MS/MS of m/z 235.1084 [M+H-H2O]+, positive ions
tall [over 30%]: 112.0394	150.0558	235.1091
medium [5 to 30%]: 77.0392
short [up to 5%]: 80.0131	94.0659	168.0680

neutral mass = 252.1110
formula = C12H16N2O4
fragments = 150.0558 C8H8NO2+, 112.0394 C5H6NO2+, 80.0131 C4H2NO+
groups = carboxylic acid, amide
smiles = O=C(O)CCCNC(=O)c1noc2c1CCCC2
instrument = Bruker timsTOF Pro 2
collision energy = stepped 20/40/60 eV
ccs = 156.7
